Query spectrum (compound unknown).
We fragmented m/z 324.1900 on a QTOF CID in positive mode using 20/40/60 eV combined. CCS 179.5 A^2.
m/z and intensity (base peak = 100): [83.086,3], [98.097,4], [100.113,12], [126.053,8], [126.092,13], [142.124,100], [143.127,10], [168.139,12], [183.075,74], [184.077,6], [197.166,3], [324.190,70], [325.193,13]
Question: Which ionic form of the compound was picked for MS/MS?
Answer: [M+H]+
Question: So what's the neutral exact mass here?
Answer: 323.1821
Question: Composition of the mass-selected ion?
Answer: C14H25F3N3O2+
Question: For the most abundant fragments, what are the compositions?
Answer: 183.075 C6H10F3N2O+, 168.139 C10H18NO+, 142.124 C8H16NO+, 126.092 C7H12NO+, 100.113 C6H14N+
Question: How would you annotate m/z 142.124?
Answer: C8H16NO+
Question: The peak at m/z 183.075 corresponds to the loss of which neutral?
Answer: C8H15NO
Question: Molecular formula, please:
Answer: C14H24F3N3O2
Question: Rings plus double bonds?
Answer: 3
Question: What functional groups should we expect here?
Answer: amide, secondary amine, trifluoromethyl
Question: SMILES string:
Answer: CC(CC(=O)N1CCCCCC1)NCC(=O)NCC(F)(F)F
